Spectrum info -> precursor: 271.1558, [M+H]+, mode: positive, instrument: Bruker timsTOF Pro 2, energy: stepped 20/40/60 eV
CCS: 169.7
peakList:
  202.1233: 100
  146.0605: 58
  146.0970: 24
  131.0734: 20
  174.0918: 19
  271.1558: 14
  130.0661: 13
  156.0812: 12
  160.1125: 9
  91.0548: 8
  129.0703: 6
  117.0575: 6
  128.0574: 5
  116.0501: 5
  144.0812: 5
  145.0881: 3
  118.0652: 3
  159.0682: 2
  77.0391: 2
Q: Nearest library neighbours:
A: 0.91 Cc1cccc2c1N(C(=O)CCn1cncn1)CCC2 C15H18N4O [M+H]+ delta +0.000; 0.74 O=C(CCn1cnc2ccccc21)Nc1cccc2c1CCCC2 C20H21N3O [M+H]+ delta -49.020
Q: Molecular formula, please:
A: C15H18N4O
Q: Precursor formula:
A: C15H19N4O+
Q: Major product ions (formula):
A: 202.1233 C13H16NO+, 174.0918 C11H12NO+, 146.0970 C10H12N+, 146.0605 C9H8NO+, 131.0734 C9H9N+
Q: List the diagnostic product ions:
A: 91.0548 = benzyl/tropylium
Q: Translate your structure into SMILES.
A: Cc1ccc2c(c1)CCCN2C(=O)CCn1cncn1
Q: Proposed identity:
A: 1-(6-methyl-1,2,3,4-tetrahydroquinolin-1-yl)-3-(1H-1,2,4-triazol-1-yl)propan-1-one
